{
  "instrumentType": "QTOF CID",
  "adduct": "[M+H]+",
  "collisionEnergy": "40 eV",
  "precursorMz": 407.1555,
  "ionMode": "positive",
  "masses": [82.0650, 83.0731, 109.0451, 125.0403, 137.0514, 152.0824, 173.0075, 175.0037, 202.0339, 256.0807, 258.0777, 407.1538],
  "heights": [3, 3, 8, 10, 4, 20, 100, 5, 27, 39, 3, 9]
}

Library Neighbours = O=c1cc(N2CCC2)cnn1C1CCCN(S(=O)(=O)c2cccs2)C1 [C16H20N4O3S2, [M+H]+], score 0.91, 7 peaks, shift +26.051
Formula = C19H23FN4O3S
Fragments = 256.0807 C12H15FNO2S+; 202.0339 C8H9FNO2S+; 173.0075 C7H6FO2S+
Name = 5-(azetidin-1-yl)-2-[1-(2-fluoro-4-methylbenzenesulfonyl)piperidin-3-yl]-2,3-dihydropyridazin-3-one
Smiles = Cc1ccc(S(=O)(=O)N2CCCC(n3ncc(N4CCC4)cc3=O)C2)c(F)c1
